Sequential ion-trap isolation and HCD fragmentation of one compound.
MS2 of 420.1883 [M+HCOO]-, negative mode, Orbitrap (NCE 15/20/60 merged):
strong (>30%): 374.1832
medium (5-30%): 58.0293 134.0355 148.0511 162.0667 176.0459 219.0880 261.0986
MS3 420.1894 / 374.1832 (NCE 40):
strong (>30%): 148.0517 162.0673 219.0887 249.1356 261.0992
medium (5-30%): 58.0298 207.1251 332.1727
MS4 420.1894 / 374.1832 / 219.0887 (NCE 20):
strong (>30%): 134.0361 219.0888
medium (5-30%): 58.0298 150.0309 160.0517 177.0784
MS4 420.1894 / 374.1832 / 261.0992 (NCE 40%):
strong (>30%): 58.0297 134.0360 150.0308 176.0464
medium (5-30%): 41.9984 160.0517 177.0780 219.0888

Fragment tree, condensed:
C19H26N5O6-, minus CH2O2 gives C18H24N5O4-, minus C8H13NO2 gives C10H11N4O2-
C19H26N5O6-, minus CH2O2 gives C18H24N5O4-, minus C6H11NO gives C12H13N4O3-
{"formula": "C18H25N5O4", "smiles": "COc1ccc(NC(=O)C2CCNC(=O)C2)c(N2CCN(C(C)=O)CC2)n1"}
